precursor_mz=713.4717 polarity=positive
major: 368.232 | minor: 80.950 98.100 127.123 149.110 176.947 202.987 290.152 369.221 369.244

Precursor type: [2M+Na]+. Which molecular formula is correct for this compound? C20H31N3O2. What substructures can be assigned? amide, tertiary amine, benzene ring, piperidine, morpholine. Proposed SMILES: CN(CC(=O)N1CCCC(CN2CCOCC2)C1)Cc1ccccc1. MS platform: Bruker timsTOF Pro 2. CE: 60 eV. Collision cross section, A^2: 269.3.
